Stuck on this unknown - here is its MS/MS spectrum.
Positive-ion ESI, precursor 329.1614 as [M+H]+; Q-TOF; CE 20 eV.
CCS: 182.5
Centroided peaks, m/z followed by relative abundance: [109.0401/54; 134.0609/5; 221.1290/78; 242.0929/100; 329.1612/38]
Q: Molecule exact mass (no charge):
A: 328.1535
Q: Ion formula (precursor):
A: C17H21N4O3+
Q: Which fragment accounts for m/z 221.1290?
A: C12H17N2O2+
Q: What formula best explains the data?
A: C17H20N4O3
Q: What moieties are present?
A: amide, benzene ring, morpholine, imidazole
Q: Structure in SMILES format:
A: Cc1nc(C(=O)Nc2ccc(C)c(C(=O)N3CCOCC3)c2)c[nH]1
